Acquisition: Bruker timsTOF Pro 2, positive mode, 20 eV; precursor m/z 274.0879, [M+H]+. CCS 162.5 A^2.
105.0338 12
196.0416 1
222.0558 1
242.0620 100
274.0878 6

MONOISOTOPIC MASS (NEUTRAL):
273.0801
Proposed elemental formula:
C15H12FNO3
Best-matching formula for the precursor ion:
C15H13FNO3+
Peak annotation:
242.0620 C14H9FNO2+; 105.0338 C7H5O+
Characteristic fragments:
105.0338 = benzoyl
Detected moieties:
ester; amide; methoxy; benzene ring; aryl fluoride
Connectivity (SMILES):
COC(=O)c1ccc(F)c(NC(=O)c2ccccc2)c1
